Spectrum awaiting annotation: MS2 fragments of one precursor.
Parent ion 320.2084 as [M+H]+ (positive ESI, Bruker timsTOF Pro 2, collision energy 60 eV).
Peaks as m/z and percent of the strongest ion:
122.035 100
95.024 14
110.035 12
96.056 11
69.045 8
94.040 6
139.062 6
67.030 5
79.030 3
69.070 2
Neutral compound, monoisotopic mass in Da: 319.2008
Which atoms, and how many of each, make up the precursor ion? C16H26N5O2+
Write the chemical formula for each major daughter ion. 122.035 C5H4N3O+, 110.035 C4H4N3O+, 96.056 C4H6N3+, 95.024 C4H3N2O+, 69.045 C3H5N2+
Peak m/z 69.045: C3H5N2+
For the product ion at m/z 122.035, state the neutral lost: C11H22N2O
Any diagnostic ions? 69.070 = prenyl cation
What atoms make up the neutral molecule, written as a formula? C16H25N5O2
Unsaturation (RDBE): 7
Which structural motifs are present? amide; urea; pyrazole; prenyl
2D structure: CC(C)=CCNC(=O)Nc1cnn(CC(=O)NC2CCCC2)c1
